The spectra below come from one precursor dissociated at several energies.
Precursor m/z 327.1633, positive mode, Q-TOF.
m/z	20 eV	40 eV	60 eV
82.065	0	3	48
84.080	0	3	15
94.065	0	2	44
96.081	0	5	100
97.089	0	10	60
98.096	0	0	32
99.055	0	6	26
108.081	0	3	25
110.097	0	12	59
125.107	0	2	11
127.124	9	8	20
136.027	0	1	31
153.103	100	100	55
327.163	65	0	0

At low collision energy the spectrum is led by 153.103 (C8H13N2O+); at high energy, 96.081 (C6H10N+) takes over.
Question: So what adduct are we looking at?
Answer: [M+H]+
Question: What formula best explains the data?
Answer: C15H20F2N4O2
Question: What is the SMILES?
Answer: C12CCN(C)C1CN(C(=O)Nc1cccnc1OCC(F)F)C2
